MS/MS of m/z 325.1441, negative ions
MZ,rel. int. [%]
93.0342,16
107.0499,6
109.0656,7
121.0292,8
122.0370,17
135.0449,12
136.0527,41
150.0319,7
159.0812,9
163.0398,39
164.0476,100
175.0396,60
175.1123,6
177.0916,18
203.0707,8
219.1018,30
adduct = [M-H]-
formula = C20H22O4
fragments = 219.1018 C13H15O3-; 175.0396 C10H7O3-; 164.0476 C9H8O3-; 163.0398 C9H7O3-; 136.0527 C8H8O2-
class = Phenylpropanoids and polyketides > Linear 1,3-diarylpropanoids > Chalcones and dihydrochalcones
name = 1-[2,4-dihydroxy-3-(3-methylbut-2-en-1-yl)phenyl]-3-(4-hydroxyphenyl)propan-1-one
smiles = c1(C(=O)CCc2ccc(O)cc2)ccc(O)c(CC=C(C)C)c1O
instrument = Orbitrap ID-X
collision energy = NCE 60%
